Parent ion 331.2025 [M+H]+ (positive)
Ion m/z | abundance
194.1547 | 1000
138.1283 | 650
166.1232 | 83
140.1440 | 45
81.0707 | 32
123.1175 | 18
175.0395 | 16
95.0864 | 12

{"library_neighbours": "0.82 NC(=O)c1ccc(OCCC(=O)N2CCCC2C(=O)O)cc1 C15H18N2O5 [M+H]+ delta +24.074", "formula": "C19H26N2O3", "fragments": "194.1547 C12H20NO+, 166.1232 C10H16NO+, 140.1440 C9H18N+, 138.1283 C9H16N+, 81.0707 C6H9+", "smiles": "NC(=O)c1cccc(OCCC(=O)N2CCC3(CCCC3)CC2)c1", "instrument": "Bruker timsTOF Pro 2", "collision_energy": "40 eV", "ccs": "175.2"}
